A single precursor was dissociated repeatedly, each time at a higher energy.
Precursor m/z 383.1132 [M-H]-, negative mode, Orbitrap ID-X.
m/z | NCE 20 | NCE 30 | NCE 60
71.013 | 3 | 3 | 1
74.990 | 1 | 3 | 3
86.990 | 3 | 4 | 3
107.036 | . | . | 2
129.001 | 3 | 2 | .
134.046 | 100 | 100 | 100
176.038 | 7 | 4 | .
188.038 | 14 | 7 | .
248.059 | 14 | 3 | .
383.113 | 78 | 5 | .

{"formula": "C14H20N6O5S", "class": "5-deoxy-5-thionucleosides", "smiles": "Nc1ncnc2c1ncn2C1OC(CSCCC(N)C(=O)O)C(O)C1O", "name": "S-adenosylhomocysteine", "reported_from": "Homo sapiens, Arabidopsis thaliana"}
